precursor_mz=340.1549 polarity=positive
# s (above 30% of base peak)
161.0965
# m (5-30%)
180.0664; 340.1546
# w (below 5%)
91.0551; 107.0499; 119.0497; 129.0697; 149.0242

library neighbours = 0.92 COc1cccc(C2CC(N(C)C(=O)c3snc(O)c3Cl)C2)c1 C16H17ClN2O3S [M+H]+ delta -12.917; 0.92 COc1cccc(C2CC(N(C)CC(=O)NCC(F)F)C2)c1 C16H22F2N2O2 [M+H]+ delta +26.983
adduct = [M+H]+
candidate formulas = C20H21NO4 (+1.7 ppm), C13H18F5N5 (-1.8 ppm), C10H19F2N7O4 (+2.8 ppm), C10H22ClF4N5O (+8.0 ppm); 46 CHNOPSFCl formulas within 10 ppm
formula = C20H21NO4
diagnostic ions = 91.0551 = benzyl/tropylium
groups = carboxylic acid; amide; methoxy; benzene ring
name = 4-{methyl[(1r,3r)-3-(3-methoxyphenyl)cyclobutyl]carbamoyl}benzoic acid
smiles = COc1cccc(C2CC(N(C)C(=O)c3ccc(C(=O)O)cc3)C2)c1
instrument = Bruker timsTOF Pro 2
collision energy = 20 eV
ccs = 192.8
